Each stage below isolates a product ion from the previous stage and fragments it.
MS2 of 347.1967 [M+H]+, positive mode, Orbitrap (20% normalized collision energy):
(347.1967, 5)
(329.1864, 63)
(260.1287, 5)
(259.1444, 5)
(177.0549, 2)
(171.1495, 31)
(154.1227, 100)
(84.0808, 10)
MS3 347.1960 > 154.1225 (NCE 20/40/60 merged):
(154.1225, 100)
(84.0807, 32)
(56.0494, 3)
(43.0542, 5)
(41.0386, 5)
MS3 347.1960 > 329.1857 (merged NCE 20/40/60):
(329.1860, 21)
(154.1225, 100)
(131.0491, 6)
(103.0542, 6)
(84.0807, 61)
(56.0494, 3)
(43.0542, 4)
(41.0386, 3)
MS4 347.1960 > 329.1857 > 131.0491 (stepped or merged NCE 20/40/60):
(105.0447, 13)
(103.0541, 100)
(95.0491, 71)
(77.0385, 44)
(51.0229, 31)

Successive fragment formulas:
C19H27N2O4+ -(C10H11NO3)-> C9H16NO+
C19H27N2O4+ -(H2O)-> C19H25N2O3+ -(C10H18N2O2)-> C9H7O+
{"formula": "C19H26N2O4", "smiles": "CC(C)C(=O)NC1CCCN(C(=O)CCc2ccccc2C(=O)O)C1"}
